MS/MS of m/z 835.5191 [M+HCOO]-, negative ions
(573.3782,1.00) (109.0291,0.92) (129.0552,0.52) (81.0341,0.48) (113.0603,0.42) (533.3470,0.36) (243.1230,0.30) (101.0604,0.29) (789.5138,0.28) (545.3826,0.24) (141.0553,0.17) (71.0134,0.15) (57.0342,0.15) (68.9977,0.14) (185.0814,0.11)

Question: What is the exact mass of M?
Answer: 790.5231
Question: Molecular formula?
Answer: C45H74O11
Question: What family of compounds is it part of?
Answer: Phenylpropanoids and polyketides > Macrolides and analogues
Question: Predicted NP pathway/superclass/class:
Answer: Polyketides; Macrolides
Question: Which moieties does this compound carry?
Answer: lactone; ketone; alcohol
Question: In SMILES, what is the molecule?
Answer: CCC1C=CC=CCC(C)C(O)C(C)(O)C(=O)C(C)C(O)C(C)C(=O)C(C)C(O)C(C)C=CC(=O)OC2C(C)C(CC1)OC1(CCC(C)C(CC(C)O)O1)C2C
Question: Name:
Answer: Oligomycin A
Question: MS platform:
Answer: Orbitrap ID-X
Question: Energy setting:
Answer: NCE 15/20/60 merged
